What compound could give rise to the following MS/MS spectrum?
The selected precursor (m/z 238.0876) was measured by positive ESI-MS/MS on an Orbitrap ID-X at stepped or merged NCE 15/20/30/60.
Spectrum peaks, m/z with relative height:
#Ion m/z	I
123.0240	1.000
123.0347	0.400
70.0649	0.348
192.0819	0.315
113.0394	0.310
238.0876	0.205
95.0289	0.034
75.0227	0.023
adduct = [M+H]+
neutral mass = 237.0801
neutral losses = CH2O2 (formic acid (or H2O + CO)) to 192.0819
formula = C12H12FNO3
groups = carboxylic acid, amide, benzene ring, pyrrolidine, aryl fluoride
smiles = O=C(O)C1CCCN1C(=O)c1ccc(F)cc1
